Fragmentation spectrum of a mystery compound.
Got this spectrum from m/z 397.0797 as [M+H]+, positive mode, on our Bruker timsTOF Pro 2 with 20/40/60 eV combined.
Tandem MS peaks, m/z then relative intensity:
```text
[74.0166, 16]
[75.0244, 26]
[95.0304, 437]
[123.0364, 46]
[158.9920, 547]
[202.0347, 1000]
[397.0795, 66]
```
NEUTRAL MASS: 396.0711
FORMULA: C18H18ClFN2O3S
GROUPS: amide, sulfonamide, benzene ring, aryl fluoride, aryl chloride
SMILES: CN(CC(=O)N1CCCc2cccc(Cl)c21)S(=O)(=O)c1ccc(F)cc1
